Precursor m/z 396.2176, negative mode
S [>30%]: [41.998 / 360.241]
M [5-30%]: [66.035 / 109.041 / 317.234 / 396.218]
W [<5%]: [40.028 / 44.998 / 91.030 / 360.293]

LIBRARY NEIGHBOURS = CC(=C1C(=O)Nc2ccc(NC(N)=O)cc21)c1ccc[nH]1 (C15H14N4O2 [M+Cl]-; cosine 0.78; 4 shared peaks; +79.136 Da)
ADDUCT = [M+Cl]-
FORMULA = C19H31N5O2
FRAGMENTS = 360.241 C19H30N5O2-, 317.234 C18H29N4O-, 109.041 C5H5N2O-, 91.030 C5H3N2-, 66.035 C4H4N-, 41.998 CNO-
DIAGNOSTIC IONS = 41.998 = cyanate
SMILES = c1cc(C(=O)NCCC2CCN(C3CCN(C)CC3)CC2)[nH]c1C(N)=O
INSTRUMENT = Orbitrap ID-X, MSn scans merged into one pseudo-MS2
COLLISION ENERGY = NCE 15/20/30/40/60 merged
